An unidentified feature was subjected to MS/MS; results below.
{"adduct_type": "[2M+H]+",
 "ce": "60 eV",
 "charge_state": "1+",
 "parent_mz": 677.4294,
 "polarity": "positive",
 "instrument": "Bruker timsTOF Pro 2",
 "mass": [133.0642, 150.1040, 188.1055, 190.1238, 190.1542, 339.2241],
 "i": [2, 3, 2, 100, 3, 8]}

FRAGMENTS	190.1238 C12H16NO+
FORMULA	C20H26N4O
SMILES	CC1CN(Cc2nnc(C3CC3)n2C2CC2)C(c2ccccc2)CO1
